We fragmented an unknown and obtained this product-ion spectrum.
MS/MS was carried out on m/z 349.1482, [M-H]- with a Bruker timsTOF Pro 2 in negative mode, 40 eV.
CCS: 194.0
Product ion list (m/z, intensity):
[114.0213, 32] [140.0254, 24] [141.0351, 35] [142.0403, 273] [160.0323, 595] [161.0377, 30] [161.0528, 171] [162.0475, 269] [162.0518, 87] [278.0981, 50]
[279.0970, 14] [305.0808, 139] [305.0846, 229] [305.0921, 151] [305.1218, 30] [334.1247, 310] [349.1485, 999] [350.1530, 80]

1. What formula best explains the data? C20H19FN4O
2. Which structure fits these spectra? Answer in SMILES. CC(Nc1ncnc2c(F)cccc12)c1ccc(N2CCCC2=O)cc1
3. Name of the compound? 1-(4-{1-[(8-fluoroquinazolin-4-yl)amino]ethyl}phenyl)pyrrolidin-2-one
